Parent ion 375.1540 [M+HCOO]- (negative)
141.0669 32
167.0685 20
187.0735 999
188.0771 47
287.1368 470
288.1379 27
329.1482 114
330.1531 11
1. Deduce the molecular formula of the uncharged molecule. C16H21F3N2O2
2. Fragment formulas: 329.1482 C16H20F3N2O2-; 187.0735 C10H10F3-; 141.0669 C6H9N2O2-
3. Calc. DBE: 6
4. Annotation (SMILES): CC(C)(CNC(=O)C(C)NC(C)=O)c1cccc(C(F)(F)F)c1
5. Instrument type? Bruker timsTOF Pro 2
6. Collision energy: 40 eV
7. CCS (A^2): 184.1
